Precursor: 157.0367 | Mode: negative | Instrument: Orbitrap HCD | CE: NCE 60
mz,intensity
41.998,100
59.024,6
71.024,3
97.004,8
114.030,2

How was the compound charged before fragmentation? [M-H]-. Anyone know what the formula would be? C4H6N4O3. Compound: allantoin. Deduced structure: NC(=O)NC1NC(=O)NC1=O.
